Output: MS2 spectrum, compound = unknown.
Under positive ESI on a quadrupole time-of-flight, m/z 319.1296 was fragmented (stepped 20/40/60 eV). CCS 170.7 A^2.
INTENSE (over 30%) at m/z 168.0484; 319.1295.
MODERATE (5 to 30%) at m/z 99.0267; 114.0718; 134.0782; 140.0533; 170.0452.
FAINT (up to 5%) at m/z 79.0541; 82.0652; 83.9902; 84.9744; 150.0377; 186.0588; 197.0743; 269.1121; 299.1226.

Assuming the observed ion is [M+H]+, M is 319.1296 - 1.0073 = 318.1223 Da.
Accurate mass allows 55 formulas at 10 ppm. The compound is C14H20F2N2O2S (+3.0 ppm, 5 rings plus double bonds).
The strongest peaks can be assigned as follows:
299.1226 C14H20FN2O2S+, loss of hydrogen fluoride (FH)
197.0743 C9H13N2OS+, loss of C5H8F2O
140.0533 C7H10NS+, loss of C7H11F2NO2
134.0782 C6H10F2N+, loss of C8H11NO2S
114.0718 C6H9FN+, loss of C8H12FNO2S
82.0652 C5H8N+, loss of C9H13F2NO2S
Everything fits CC(C)Cc1nc(C(=O)N2CCC(F)(F)C(CO)C2)cs1, a C14H20F2N2O2S molecule.
